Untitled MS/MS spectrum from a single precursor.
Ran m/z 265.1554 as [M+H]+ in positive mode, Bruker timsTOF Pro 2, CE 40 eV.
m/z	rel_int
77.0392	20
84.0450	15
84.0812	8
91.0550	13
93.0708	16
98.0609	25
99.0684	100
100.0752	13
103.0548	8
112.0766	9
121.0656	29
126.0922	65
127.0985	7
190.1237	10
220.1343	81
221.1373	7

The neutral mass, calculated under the [M+H]+ assumption, is 265.1554 - 1.0073 = 264.1481 Da.
Neutral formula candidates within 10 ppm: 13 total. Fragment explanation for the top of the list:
C14H20N2O3 +2.8 ppm, 93%
C9H21ClN6O +6.0 ppm, 76%
C8H21N6O2P +6.7 ppm, 63%
C7H17FN8O2 +8.6 ppm, 72%
Given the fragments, C14H20N2O3 is the most plausible formula (+2.8 ppm; RDBE 6).
Candidate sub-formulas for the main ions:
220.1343 C13H18NO2+, loss of formamide (or NH3 + CO) (CH3NO)
126.0922 C7H12NO+, loss of C7H9NO2
121.0656 C8H9O+, loss of C6H12N2O2
99.0684 C5H9NO+, loss of C9H12NO2
98.0609 C5H8NO+, loss of C9H13NO2
93.0708 C7H9+, loss of C7H12N2O3
77.0392 C6H5+, loss of C8H16N2O3; phenyl
With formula C14H20N2O3, the structure that explains the spectrum is CC1OCCN(CCOc2ccccc2)C1C(N)=O.
A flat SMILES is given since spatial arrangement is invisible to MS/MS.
